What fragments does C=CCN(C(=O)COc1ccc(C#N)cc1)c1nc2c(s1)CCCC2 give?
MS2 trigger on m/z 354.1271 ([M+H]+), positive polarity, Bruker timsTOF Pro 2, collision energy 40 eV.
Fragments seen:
m/e        Rel. Int.
181.0448   100
167.0657   66
193.0805   49
154.0569   42
207.0961   33
166.0620   22
140.0507   18
235.0907   15
Collision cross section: 189.9
